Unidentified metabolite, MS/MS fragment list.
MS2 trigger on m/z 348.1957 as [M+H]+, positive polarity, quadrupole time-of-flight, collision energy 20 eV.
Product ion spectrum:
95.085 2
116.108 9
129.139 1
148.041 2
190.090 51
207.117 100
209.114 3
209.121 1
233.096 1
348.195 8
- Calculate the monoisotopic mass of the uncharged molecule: 347.1879
- Write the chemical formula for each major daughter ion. 207.117 C8H19N2O2S+, 190.090 C8H16NO2S+, 116.108 C6H14NO+
- Formula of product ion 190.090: C8H16NO2S+
- Proposed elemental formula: C15H29N3O4S
- What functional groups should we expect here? alcohol; sulfonamide; urea; piperidine
- Structure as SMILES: CCC1CN(S(C)(=O)=O)CCC1NC(=O)NC1CCC(O)CC1
